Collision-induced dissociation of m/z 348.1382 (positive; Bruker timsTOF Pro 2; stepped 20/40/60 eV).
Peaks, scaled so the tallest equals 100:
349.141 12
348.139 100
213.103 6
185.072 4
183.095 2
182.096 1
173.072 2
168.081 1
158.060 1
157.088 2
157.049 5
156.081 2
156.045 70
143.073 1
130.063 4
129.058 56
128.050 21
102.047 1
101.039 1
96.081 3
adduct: [M+H]+
formula: C17H21N3O3S
precursor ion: C17H22N3O3S+
name: N-[(1-methanesulfonylpiperidin-4-yl)methyl]quinoline-6-carboxamide
smiles: CS(=O)(=O)N1CCC(CNC(=O)c2ccc3ncccc3c2)CC1
